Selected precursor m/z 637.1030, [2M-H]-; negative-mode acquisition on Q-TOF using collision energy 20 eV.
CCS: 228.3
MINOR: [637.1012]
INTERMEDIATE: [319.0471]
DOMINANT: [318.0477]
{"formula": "C12H17NO5S2", "precursor_ion": "C24H33N2O10S4-"}
